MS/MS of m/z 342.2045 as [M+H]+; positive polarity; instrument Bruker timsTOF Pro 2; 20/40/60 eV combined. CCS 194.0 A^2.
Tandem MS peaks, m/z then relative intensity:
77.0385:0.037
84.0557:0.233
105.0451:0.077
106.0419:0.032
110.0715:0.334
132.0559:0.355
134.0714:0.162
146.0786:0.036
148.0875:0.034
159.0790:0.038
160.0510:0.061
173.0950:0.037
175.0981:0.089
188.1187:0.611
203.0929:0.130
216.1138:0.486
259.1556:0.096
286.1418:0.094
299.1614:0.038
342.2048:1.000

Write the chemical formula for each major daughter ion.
216.1138 C12H14N3O+, 188.1187 C11H14N3+, 132.0559 C7H6N3+, 110.0715 C5H8N3+, 84.0557 C3H6N3+
Composition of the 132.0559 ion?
C7H6N3+
Which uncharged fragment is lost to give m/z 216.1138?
C5H10N4
Formula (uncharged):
C17H23N7O
Structure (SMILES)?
CCC(C)n1ncc2c(C(=O)NC(C)c3nncn3C)cc(C)nc21
